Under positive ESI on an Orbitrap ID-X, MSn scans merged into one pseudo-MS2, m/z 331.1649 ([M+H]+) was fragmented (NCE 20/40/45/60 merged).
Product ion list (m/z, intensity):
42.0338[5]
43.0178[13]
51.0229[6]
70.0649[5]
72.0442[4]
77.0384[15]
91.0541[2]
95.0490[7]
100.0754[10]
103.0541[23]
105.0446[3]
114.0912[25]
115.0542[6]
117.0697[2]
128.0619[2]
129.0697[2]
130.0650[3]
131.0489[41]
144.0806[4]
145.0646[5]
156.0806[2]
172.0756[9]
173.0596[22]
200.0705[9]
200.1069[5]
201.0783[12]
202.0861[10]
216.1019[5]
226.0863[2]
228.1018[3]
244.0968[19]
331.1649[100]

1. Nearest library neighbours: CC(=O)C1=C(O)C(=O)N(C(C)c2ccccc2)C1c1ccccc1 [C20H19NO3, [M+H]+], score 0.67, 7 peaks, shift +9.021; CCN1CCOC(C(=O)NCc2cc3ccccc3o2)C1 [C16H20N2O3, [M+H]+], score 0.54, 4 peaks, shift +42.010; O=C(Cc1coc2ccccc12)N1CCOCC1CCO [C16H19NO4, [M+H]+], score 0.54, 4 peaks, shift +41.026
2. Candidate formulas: C18H22N2O4 (-1.0 ppm), C19H23FN2S (+3.1 ppm), C11H19F5N6 (-4.6 ppm); 23 CHNOPSFCl formulas within 5 ppm
3. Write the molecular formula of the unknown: C18H22N2O4
4. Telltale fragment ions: 100.0754 = methylene-morpholinium; 77.0384 = phenyl
5. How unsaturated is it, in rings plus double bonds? 9
6. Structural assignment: CC(=O)C1=C(O)C(=O)N(CCN2CCOCC2)C1c1ccccc1
